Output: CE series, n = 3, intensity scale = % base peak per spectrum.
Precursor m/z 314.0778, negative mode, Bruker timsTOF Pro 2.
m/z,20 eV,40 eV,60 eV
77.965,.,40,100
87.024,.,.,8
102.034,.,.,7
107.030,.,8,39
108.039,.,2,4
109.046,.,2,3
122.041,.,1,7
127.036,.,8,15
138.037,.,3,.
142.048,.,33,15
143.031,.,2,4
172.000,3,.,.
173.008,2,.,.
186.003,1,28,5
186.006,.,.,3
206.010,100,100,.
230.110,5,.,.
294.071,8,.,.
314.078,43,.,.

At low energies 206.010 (C7H6F2NO2S-) dominates the spectrum; 77.965 (NO2S-) does so at high energies.
State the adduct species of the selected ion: [M-H]-. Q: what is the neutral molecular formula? C13H15F2N3O2S. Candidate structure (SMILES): Fc1cc(S(=O)(=O)NCc2cnn(C)c2C)c(F)cc1C.
